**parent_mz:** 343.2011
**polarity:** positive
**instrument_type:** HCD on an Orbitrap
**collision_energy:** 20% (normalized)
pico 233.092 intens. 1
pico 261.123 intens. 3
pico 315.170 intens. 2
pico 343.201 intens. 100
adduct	[M+H]+
formula	C20H26N2O3
precursor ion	C20H27N2O3+
smiles	c1c(OCC)ccc2ncc(C(=O)OCC)c(NC3CCCCC3)c12
